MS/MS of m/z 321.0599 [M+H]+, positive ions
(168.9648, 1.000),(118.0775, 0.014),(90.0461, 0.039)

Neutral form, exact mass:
320.0524
Give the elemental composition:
C15H17BrN2O
Which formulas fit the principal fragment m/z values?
168.9648 C7H6Br+, 90.0461 C7H6+
Compound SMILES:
CC(CNCc1ccc(Br)cc1)Oc1ccccn1
Which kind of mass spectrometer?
Orbitrap ID-X
Energy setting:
60% (normalized)
